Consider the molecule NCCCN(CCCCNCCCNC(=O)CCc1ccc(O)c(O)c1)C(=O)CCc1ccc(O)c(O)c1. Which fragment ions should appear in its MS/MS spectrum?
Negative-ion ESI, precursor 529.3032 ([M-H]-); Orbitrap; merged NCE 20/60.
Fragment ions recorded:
peak_mz: 58.0292, 109.0288, 115.0870, 121.0288, 243.2180, 365.2550, 407.2659, 529.3029
Relative intensity: 22, 17, 100, 87, 20, 85, 17, 54
annotation: C2H4NO-, C6H5O2-, C5H11N2O-, C7H5O2-, C12H27N4O-, C19H33N4O3-, C21H35N4O4-, C28H41N4O6-
